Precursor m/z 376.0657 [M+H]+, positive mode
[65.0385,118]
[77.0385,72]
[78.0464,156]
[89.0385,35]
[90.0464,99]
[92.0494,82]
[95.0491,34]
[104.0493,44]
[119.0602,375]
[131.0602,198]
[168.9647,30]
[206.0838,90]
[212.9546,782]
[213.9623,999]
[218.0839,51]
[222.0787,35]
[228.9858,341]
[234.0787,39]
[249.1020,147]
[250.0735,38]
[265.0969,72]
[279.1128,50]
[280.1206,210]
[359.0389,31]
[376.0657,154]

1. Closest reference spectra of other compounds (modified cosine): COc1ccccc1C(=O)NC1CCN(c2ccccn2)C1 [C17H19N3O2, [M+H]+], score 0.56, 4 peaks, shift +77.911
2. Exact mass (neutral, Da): 375.0582
3. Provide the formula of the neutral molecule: C17H18BrN3O2
4. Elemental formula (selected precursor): C17H19BrN3O2+
5. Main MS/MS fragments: 280.1206 C17H16N2O2+, 249.1020 C16H13N2O+, 228.9858 C9H10BrO2+, 212.9546 C8H6BrO2+, 131.0602 C8H7N2+, 119.0602 C7H7N2+, 90.0464 C7H6+, 77.0385 C6H5+
6. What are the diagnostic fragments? 77.0385 = phenyl
7. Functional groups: methoxy, secondary amine, benzene ring, imidazole, aryl bromide
8. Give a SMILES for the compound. COc1cc(Br)cc(CNCc2nc3ccccc3[nH]2)c1OC
9. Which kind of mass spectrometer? Orbitrap ID-X, MSn scans merged into one pseudo-MS2
10. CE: NCE 20/30/40/60 merged
